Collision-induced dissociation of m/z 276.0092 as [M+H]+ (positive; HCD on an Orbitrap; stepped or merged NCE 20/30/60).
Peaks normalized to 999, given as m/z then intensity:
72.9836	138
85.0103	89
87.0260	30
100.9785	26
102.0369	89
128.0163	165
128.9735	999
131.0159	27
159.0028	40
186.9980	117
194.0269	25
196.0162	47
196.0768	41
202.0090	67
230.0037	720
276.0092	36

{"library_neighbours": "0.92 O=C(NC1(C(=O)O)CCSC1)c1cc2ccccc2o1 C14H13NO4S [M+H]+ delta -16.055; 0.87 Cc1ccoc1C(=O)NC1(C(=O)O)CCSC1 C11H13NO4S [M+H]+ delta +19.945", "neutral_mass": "275.0019", "formula": "C10H10ClNO4S", "neutral_losses": "CH2O2 (formic acid (or H2O + CO)) to 230.0037", "rdbe": "6", "groups": "carboxylic acid, amide, thioether, furan, aryl chloride", "smiles": "O=C(NC1(C(=O)O)CCSC1)c1ccc(Cl)o1"}
